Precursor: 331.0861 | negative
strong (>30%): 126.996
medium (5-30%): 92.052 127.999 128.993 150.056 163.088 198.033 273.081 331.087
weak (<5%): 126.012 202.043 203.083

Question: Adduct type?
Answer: [M-H]-
Question: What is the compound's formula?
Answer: C17H17ClN2O3
Question: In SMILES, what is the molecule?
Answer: CC(NC(=O)COc1ccc(Cl)cc1)C(=O)Nc1ccccc1
Question: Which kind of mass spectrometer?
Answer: Bruker timsTOF Pro 2
Question: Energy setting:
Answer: stepped 20/40/60 eV
Question: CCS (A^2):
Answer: 175.7
